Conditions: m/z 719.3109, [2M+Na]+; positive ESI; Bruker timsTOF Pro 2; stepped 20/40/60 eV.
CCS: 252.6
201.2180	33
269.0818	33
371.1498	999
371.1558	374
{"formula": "C17H24N4O2S"}
